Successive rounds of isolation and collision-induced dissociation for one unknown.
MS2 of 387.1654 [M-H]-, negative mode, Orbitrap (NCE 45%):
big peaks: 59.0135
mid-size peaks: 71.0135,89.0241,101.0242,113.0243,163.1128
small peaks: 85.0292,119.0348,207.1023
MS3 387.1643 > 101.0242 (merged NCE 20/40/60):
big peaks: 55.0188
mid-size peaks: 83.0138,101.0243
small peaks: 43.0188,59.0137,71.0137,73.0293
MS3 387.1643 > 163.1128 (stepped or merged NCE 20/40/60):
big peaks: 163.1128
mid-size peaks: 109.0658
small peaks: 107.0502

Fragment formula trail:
C18H27O9- -(C14H22O6)-> C4H5O3-
C18H27O9- -(C7H12O8)-> C11H15O-
1. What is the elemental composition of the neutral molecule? C18H28O9
2. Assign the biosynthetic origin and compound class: Fatty acids / Fatty acyl glycosides
3. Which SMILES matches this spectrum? O=C(O)CC1CCC(=O)C1CC=CCCOC1OC(CO)C(O)C(O)C1O
4. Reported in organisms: Solanum tuberosum, Origanum vulgare, Origanum dictamnus, among others
